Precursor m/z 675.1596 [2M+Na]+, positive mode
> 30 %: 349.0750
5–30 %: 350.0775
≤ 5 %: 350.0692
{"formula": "C13H15FN4O3S", "precursor_ion": "C26H30F2N8NaO6S2+", "instrument": "Bruker timsTOF Pro 2", "collision_energy": "40 eV", "ccs": "237.0"}
